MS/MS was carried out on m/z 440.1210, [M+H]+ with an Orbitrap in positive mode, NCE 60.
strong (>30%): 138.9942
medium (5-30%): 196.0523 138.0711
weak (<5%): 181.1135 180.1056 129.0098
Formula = C20H23ClFN3O3S
Smiles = O=C(NCCCS(=O)(=O)N1CCN(c2ccc(F)cc2)CC1)c1ccc(Cl)cc1
